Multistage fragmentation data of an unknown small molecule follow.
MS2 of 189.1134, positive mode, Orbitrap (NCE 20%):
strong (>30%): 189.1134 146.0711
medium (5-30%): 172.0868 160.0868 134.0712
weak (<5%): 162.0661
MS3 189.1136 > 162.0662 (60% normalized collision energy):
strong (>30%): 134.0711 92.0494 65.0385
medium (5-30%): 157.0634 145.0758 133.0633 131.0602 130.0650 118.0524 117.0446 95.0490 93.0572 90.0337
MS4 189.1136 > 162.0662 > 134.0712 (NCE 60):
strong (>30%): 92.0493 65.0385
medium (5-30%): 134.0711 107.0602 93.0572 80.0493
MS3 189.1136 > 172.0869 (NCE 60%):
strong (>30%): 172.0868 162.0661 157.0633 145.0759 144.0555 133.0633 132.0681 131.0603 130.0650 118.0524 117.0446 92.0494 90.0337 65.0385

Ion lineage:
C10H13N4+ -(H3N)-> C10H10N3+
1. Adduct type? [M+H]+
2. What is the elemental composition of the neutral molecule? C10H12N4
3. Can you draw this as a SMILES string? NC1CN(c2nc3ccccc3[nH]2)C1
